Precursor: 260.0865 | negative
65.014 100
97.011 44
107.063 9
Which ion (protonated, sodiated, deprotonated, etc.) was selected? [M-H]-. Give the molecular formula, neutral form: C13H15N3OS. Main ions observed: 107.063 C6H7N2-, 97.011 C5H5S-, 65.014 C3HN2-. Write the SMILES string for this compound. Cc1ccc(CNC(=O)c2cc(C3CC3)[nH]n2)s1. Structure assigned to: 5-cyclopropyl-N-[(5-methylthiophen-2-yl)methyl]-1H-pyrazole-3-carboxamide. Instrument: Bruker timsTOF Pro 2. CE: 60 eV. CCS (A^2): 170.3.
